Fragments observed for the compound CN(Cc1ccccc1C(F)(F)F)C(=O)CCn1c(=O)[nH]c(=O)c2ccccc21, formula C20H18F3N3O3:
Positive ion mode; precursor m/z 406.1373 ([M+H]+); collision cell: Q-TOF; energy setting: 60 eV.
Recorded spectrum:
'175.051' '4' C9H7N2O2+
'163.051' '13' C8H7N2O2+
'159.042' '26' C8H6F3+
'150.072' '12' C9H9FN+
'146.024' '7'
'132.045' '100'
'109.045' '5' C7H6F+
'77.039' '4' C6H5+
